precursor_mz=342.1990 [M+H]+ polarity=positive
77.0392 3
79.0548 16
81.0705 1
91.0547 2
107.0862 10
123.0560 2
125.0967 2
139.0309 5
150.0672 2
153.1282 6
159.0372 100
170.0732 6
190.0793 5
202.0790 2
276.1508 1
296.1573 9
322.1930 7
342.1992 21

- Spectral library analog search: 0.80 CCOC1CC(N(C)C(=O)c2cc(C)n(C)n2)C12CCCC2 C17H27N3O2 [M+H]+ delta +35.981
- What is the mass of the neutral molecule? 341.1915
- Which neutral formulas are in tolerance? C12H31N5O2S2 (-0.6 ppm), C17H25F2N3O2 (+0.7 ppm), C14H26F3N3O3 (-2.6 ppm), C16H30ClF2NO2 (-4.7 ppm), C16H27N3O5 (-9.8 ppm); 31 CHNOPSFCl formulas within 10 ppm
- Elemental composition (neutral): C17H25F2N3O2
- Functional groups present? amide, pyrazole
- Tentative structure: CCOC1CC(N(C)C(=O)c2cnn(C)c2C(F)F)C12CCCC2
- Instrument: Bruker timsTOF Pro 2
- Which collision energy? stepped 20/40/60 eV
- Collision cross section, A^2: 176.0
